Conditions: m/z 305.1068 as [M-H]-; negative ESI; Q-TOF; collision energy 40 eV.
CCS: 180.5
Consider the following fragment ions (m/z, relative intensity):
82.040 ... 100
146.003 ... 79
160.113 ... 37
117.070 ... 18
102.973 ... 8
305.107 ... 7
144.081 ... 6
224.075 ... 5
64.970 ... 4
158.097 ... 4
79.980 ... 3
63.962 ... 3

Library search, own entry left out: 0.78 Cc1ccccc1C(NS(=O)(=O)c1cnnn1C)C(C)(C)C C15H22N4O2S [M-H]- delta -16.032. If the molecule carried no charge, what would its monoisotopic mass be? 306.1150. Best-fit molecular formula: C14H18N4O2S. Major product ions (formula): 160.113 C11H14N-; 146.003 C3H4N3O2S-; 144.081 C10H10N-; 117.070 C9H9-; 82.040 C3H4N3-. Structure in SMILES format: Cn1nncc1S(=O)(=O)NC1C(c2ccccc2)C1(C)C. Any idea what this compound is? rac-N-[(1R,3S)-2,2-dimethyl-3-phenylcyclopropyl]-1-methyl-1H-1,2,3-triazole-5-sulfonamide.
